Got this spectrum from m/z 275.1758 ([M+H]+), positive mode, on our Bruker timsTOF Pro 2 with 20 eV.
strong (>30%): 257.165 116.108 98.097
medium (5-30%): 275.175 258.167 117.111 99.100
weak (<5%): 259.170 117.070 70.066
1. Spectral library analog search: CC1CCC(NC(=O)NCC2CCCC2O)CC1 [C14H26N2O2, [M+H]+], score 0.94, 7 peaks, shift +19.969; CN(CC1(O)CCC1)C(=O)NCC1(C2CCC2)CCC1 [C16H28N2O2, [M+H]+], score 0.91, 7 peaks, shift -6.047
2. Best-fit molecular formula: C16H22N2O2
3. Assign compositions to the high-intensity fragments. 257.165 C16H21N2O+, 116.108 C6H14NO+, 98.097 C6H12N+
4. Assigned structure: CN(CC1(O)CCC1)C(=O)NC1Cc2ccccc2C1
